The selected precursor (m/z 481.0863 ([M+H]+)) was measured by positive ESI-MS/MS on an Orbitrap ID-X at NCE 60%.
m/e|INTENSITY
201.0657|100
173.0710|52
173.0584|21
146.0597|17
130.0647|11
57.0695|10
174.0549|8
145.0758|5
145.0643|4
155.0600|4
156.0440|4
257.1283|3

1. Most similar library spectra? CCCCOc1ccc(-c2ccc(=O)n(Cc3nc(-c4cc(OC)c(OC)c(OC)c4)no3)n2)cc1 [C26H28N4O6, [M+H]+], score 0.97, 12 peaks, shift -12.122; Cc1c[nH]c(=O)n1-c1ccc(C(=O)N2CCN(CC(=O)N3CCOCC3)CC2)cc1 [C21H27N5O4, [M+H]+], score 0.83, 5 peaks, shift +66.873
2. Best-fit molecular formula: C23H21BrN4O3
3. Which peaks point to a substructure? 57.0695 = butyl cation
4. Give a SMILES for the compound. CCCCOc1ccc(-c2ccc(=O)n(Cc3nc(-c4ccccc4Br)no3)n2)cc1
5. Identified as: 2-{[3-(2-BROMOPHENYL)-1,2,4-OXADIAZOL-5-YL]METHYL}-6-(4-BUTOXYPHENYL)-2,3-DIHYDROPYRIDAZIN-3-ONE
